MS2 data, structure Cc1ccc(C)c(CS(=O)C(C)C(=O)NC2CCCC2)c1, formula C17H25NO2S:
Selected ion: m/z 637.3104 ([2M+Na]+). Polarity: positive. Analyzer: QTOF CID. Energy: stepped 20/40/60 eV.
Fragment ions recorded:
(330.151, 1.000) / (211.065, 0.439) / (162.090, 0.029) / (191.051, 0.028) / (106.063, 0.025)
Ion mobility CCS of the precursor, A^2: 258.8
